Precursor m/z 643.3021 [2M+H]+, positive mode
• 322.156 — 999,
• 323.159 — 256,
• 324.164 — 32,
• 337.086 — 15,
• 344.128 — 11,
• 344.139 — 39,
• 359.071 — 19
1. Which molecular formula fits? C19H19N3O2
2. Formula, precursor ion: C38H39N6O4+
3. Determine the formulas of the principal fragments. 322.156 C19H20N3O2+
4. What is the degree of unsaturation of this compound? 12
5. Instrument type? Bruker timsTOF Pro 2
6. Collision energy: 20 eV
7. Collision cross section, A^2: 248.1
